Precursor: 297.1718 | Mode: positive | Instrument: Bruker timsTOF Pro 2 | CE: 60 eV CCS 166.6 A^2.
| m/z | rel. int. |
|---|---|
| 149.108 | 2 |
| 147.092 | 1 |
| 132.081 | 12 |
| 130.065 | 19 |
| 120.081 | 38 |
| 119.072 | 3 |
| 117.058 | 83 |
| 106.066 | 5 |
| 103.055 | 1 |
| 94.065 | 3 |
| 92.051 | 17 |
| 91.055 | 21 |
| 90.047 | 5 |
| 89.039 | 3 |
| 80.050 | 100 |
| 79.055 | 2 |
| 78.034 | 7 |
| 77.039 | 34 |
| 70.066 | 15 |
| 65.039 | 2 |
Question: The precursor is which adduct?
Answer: [M+H]+
Question: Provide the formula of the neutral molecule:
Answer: C17H20N4O
Question: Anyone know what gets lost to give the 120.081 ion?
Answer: C9H11N3O
Question: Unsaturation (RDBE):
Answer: 10
Question: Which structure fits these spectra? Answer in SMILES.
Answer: C#CCCC1(CCC(=O)N2CCCC2c2ccccn2)N=N1
